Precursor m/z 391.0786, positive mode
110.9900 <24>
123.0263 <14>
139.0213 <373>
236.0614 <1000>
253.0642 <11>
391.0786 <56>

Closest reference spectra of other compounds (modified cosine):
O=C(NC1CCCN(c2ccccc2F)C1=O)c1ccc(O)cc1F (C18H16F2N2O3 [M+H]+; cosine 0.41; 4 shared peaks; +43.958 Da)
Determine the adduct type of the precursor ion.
[M+H]+
What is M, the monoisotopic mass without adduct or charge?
390.0708
Predicted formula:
C18H18N2O4S2
Annotated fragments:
236.0614 C11H12N2O2S+, 139.0213 C7H7OS+
SMILES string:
Cc1ccc(S(=O)(=O)c2nc(-c3cccs3)oc2N2CCOCC2)cc1
MS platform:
Orbitrap ID-X
Collision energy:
NCE 15%
